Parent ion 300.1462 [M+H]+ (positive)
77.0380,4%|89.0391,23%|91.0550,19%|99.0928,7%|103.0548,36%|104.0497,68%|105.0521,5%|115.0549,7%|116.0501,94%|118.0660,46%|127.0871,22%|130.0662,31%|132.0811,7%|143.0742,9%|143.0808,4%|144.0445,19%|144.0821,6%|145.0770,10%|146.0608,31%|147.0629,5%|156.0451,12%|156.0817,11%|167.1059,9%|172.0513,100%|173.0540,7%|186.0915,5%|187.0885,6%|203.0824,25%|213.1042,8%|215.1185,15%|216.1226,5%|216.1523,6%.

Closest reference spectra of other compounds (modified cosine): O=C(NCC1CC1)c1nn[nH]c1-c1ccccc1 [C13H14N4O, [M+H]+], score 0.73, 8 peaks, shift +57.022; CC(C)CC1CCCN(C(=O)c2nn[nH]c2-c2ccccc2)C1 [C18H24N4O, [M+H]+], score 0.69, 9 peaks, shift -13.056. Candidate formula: C15H17N5O2. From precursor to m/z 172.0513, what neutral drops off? C6H12N2O. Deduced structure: CN1CCCN(C(=O)c2nn[nH]c2-c2ccccc2)CC1=O. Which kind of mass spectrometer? Bruker timsTOF Pro 2. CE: 40 eV. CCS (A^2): 168.4.
